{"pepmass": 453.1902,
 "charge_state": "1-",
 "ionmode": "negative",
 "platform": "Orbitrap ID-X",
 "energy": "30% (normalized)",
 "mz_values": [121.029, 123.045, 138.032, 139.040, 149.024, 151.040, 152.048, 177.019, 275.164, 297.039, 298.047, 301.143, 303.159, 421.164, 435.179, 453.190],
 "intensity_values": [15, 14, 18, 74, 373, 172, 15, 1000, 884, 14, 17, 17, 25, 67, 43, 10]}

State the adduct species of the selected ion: [M-H]-
Identify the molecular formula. C26H30O7
What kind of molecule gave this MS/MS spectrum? Phenylpropanoids and polyketides > Flavonoids > Flavans
Which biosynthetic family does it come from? Shikimates and Phenylpropanoids > Flavonoids > Dihydroflavonols
Common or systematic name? Kushenol I
Structure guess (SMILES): C=C(C)C(CC=C(C)C)Cc1c(O)cc(OC)c2c1OC(c1ccc(O)cc1O)C(O)C2=O
Organism(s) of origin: Sophora flavescens, Megaselia flavescens, Gentiana straminea, Gentiana macrophylla
